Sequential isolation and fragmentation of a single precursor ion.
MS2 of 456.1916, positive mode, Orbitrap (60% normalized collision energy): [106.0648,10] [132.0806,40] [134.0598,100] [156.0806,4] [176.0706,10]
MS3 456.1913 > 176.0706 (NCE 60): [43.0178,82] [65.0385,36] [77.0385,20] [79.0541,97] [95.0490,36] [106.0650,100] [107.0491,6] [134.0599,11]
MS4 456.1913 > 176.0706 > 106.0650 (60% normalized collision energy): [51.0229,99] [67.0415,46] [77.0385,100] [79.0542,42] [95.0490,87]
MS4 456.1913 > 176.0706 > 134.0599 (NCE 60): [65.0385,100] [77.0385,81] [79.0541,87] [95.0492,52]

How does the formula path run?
C27H26N3O4+ -(C17H16N2O2)-> C10H10NO2+ -(C3H2O2)-> C7H8N+
C27H26N3O4+ -(C17H16N2O2)-> C10H10NO2+ -(C2H2O)-> C8H8NO+
{"adduct": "[M+H]+", "formula": "C27H25N3O4", "smiles": "CC(=O)N1CC(C(=O)N2c3ccccc3CCC2C(=O)Nc2ccccc2)Oc2ccccc21", "name": "1-(4-acetyl-3,4-dihydro-2H-1,4-benzoxazine-2-carbonyl)-N-phenyl-1,2,3,4-tetrahydroquinoline-2-carboxamide"}
